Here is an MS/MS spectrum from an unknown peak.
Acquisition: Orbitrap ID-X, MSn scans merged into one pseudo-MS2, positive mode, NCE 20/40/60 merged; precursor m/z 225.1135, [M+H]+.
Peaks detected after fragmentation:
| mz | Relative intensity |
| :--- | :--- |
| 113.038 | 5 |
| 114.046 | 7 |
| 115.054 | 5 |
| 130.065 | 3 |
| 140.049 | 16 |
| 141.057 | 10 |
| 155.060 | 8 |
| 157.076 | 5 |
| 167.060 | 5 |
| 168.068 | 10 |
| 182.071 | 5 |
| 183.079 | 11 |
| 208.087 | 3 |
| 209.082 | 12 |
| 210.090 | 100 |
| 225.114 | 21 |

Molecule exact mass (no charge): 224.1062
Give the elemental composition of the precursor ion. C13H13N4+
MS2 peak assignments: 210.090 C12H10N4+, 209.082 C12H9N4+, 208.087 C13H10N3+
Which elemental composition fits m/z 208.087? C13H10N3+
Which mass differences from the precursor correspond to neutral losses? CH3 (a methyl radical) to 210.090, H3N (ammonia) to 208.087
MolecularFormula: C13H12N4
What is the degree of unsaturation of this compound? 10
Molecule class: Organoheterocyclic compounds / Imidazopyridines
Functional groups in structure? benzene ring, pyridine, imidazole
Any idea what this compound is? PhIP
Proposed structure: Cn1c(N)nc2ncc(-c3ccccc3)cc21
